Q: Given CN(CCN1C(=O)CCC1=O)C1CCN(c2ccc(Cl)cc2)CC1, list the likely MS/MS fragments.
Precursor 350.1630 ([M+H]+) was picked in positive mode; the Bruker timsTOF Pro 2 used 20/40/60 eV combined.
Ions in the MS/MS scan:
350.1642 | 32
194.0739 | 100
179.0501 | 2
166.0426 | 9
159.1045 | 2
140.0269 | 7
138.0114 | 8
111.0004 | 2
